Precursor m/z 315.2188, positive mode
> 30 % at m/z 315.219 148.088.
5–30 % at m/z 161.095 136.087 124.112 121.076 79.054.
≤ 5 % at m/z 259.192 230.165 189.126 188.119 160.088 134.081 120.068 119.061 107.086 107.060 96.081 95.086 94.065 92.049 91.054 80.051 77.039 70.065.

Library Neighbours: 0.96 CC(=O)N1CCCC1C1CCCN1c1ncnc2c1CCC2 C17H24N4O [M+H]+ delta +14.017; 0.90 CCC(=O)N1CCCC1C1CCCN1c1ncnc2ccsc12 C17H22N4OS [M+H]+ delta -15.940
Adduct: [M+H]+
Neutral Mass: 314.2107
Formula: C18H26N4O
Precursor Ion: C18H27N4O+
Smiles: CCC(=O)N1CCCC1C1CCCN1c1ncnc2c1CCC2
Instrument: Bruker timsTOF Pro 2
Collision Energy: 20/40/60 eV combined
Ccs: 172.2
